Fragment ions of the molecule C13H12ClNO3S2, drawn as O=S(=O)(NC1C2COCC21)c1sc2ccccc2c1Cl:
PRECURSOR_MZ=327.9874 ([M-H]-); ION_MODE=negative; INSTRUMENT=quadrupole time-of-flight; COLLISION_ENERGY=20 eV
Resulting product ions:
**over 30%** 327.987; 297.977; 207.004
**5 to 30%** 262.000; 166.972
